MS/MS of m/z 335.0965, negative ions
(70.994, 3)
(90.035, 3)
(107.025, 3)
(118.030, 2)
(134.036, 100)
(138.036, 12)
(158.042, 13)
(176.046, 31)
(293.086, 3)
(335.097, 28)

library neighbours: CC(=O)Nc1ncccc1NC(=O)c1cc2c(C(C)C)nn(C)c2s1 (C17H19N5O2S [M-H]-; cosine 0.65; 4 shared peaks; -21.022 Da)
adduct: [M-H]-
formula: C15H14F2N4O3
fragments: 176.046 C8H6N3O2-, 158.042 C7H6F2NO-, 138.036 C7H5FNO-, 134.036 C6H4N3O-
rdbe: 10
smiles: CC(=O)Nc1cccnc1NC(=O)c1oc(C2CC2)nc1C(F)F
instrument: Bruker timsTOF Pro 2
collision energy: stepped 20/40/60 eV
ccs: 179.4
